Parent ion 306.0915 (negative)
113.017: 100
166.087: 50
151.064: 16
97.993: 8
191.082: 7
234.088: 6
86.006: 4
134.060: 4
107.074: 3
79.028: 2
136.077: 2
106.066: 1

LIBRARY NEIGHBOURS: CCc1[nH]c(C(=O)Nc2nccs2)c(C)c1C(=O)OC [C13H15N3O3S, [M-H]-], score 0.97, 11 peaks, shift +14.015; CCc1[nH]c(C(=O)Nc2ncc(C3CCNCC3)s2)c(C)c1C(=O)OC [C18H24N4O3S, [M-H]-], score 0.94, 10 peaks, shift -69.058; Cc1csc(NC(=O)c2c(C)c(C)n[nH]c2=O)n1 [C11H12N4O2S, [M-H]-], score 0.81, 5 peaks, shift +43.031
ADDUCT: [M-H]-
NEUTRAL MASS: 307.0991
FORMULA: C14H17N3O3S
SMILES: COC(=O)c1c(CC)[nH]c(C(=O)Nc2ncc(C)s2)c1C
INSTRUMENT: Bruker timsTOF Pro 2
COLLISION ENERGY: 40 eV
CCS: 184.8
